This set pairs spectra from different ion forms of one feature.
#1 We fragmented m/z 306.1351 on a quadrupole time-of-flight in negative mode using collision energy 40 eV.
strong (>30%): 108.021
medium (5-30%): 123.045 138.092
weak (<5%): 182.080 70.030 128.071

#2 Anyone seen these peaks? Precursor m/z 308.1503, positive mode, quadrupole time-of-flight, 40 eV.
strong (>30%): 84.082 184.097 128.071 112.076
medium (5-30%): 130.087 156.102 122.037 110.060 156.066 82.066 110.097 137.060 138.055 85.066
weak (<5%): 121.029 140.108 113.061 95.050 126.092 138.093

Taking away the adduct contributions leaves 307.1424 from 306.1351 as [M-H]-, 307.1430 from 308.1503 as [M+H]+.
Formula	C16H21NO5
Fragments	from the [M-H]- precursor, 182.080 C9H12NO3-, 138.092 C8H12NO-, 123.045 C7H7O2-, 108.021 C6H4O2-, 70.030 C3H4NO-
Smiles	COc1ccccc1OCCC(=O)N1CCC(C)(C(=O)O)C1
